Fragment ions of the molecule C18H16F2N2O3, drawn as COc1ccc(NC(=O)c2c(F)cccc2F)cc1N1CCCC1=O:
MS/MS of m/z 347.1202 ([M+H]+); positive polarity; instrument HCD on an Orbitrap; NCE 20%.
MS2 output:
> 30 %:
347.120 [C18H17F2N2O3+]
5–30 %:
329.110 [C18H15F2N2O2+]
≤ 5 %:
332.097 [C17H14F2N2O3+], 141.015 [C7H3F2O+]
